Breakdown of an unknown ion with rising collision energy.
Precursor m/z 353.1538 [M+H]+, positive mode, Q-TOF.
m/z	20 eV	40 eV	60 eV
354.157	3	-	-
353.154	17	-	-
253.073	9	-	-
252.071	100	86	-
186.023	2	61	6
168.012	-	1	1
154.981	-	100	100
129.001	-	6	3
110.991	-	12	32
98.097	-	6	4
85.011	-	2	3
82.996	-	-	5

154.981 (C6H3O3S+) becomes the base peak at high energy, while 252.071 (C12H14NO3S+) holds that role at low energy.
{"fragments": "252.071 C12H14NO3S+; 186.023 C7H8NO3S+; 154.981 C6H3O3S+; 110.991 C5H3OS+", "formula": "C17H24N2O4S", "smiles": "COC1CCN(C2CCCC2N(C)C(=O)c2ccc(C(=O)O)s2)C1"}
